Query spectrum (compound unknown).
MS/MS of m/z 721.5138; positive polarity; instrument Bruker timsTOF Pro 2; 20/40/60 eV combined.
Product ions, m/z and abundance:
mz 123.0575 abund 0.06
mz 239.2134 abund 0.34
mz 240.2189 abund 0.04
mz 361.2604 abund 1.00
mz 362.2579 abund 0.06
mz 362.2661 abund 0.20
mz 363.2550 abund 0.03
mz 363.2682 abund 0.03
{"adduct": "[2M+H]+", "neutral_mass": "360.2525", "precursor_ion": "C40H65N8O4+", "fragments": "361.2604 C20H33N4O2+; 239.2134 C14H27N2O+", "formula": "C20H32N4O2", "rdbe": "7", "groups": "amide, pyrrolidine, imidazole", "smiles": "CC1CN(C(=O)CCc2c[nH]cn2)CC1CNC(=O)CC1CCCCC1", "name": "rac-2-cyclohexyl-N-{[(3R,4S)-1-[3-(1H-imidazol-4-yl)propanoyl]-4-methylpyrrolidin-3-yl]methyl}acetamide"}
